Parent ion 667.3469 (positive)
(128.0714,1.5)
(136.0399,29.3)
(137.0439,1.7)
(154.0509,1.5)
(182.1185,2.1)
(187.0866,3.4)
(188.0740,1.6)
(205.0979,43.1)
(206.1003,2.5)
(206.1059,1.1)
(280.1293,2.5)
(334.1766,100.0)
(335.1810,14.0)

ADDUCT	[2M+H]+
FORMULA	C17H23N3O4
SMILES	Cc1ccc(C(=O)NC2CC(N(CC(=O)O)CC3CC3)C2)c(=O)[nH]1
INSTRUMENT	Bruker timsTOF Pro 2
COLLISION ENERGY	stepped 20/40/60 eV
CCS	274.5
